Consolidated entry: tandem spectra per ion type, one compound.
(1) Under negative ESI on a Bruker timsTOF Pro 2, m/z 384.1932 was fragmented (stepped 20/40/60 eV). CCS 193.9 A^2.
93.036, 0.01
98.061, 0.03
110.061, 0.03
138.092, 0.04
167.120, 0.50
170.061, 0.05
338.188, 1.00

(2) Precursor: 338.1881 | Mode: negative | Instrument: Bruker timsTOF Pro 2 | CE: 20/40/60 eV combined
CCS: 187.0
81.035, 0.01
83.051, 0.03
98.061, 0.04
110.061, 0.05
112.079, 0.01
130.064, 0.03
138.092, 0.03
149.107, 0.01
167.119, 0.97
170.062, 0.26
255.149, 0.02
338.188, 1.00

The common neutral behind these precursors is 339.1950 from 384.1932 as [M+HCOO]-; 339.1954 from 338.1881 as [M-H]-.
1. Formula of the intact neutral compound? C20H25N3O2
2. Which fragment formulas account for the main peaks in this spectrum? from the [M-H]- precursor, 170.062 C11H8NO-, 167.119 C9H15N2O-, 110.061 C6H8NO-, 98.061 C5H8NO-, 83.051 C5H7O-
3. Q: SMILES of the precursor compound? Cc1cn(CC(=O)N2CCCC(C(=O)NC3CC3)C2)c2ccccc12
